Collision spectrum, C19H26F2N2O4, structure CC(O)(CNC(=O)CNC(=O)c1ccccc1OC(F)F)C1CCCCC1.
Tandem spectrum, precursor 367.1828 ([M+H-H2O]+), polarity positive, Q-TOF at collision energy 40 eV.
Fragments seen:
strong (>30%): 171.0255
medium (5-30%): 81.0700 123.0240
weak (<5%): 95.0294 123.1173 140.1435 152.1438 200.0523 228.0472
